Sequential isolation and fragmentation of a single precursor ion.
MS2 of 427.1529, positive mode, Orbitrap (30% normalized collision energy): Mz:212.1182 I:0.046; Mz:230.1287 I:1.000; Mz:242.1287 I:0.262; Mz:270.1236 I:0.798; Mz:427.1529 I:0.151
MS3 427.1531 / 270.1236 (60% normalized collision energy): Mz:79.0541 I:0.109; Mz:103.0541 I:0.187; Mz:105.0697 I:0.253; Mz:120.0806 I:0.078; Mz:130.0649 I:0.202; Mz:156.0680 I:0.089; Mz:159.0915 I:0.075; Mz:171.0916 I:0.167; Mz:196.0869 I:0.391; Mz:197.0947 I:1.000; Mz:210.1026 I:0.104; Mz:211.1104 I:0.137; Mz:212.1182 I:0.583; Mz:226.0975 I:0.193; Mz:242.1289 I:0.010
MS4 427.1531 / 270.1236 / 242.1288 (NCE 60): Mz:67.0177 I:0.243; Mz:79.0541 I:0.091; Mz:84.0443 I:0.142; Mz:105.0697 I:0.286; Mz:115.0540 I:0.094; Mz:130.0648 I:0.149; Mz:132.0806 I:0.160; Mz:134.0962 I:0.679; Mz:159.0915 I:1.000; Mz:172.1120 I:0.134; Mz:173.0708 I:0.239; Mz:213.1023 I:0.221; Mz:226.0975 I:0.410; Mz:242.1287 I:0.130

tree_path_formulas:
C22H24ClN4O3+, minus C7H8ClNO gives C15H16N3O2+, minus CO gives C14H16N3O+
Q: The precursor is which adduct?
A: [M+H]+
Q: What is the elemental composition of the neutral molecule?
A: C22H23ClN4O3
Q: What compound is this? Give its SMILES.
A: COc1ccc(NC(=O)Cn2c(Nc3cc(C)cc(C)c3)nc(C)cc2=O)cc1Cl
